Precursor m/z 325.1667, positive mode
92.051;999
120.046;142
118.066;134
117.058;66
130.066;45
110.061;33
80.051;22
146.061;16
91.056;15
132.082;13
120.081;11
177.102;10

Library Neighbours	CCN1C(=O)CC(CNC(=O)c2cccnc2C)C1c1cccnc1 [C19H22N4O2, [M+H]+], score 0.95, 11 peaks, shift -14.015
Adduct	[M+H]+
Formula	C18H20N4O2
Fragments	130.066 C9H8N+, 120.046 C7H6NO+, 118.066 C8H8N+, 117.058 C8H7N+, 92.051 C6H6N+
Smiles	Cc1ncccc1C(=O)NCC1CC(=O)N(C)C1c1cccnc1
Instrument	Bruker timsTOF Pro 2
Collision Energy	60 eV
Ccs	182.4
